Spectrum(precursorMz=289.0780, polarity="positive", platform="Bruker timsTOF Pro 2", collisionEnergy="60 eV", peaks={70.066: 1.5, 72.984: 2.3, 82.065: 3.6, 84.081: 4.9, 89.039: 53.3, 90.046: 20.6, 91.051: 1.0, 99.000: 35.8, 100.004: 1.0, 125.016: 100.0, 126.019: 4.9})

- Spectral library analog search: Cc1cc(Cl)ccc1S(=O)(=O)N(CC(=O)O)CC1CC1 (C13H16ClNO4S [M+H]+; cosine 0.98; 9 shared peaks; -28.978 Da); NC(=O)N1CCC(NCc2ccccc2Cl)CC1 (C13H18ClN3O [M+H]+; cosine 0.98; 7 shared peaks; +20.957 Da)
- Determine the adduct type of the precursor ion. [M+H]+
- Which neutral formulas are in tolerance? C12H17ClN2O2S (+2.8 ppm), C13H15F2O3P (-6.8 ppm), C11H6F2N8 (+8.2 ppm), C8H13N6O4P (-9.9 ppm); 53 CHNOPSFCl formulas within 10 ppm
- Neutral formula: C12H17ClN2O2S
- Main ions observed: 125.016 C7H6Cl+, 89.039 C7H5+, 84.081 C5H10N+, 82.065 C5H8N+
- Informative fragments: 125.016 = chlorobenzyl
- Predicted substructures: primary amine; sulfonamide; benzene ring; pyrrolidine; aryl chloride
- What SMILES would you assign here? Cc1cc(Cl)ccc1S(=O)(=O)N1CCCC1CN
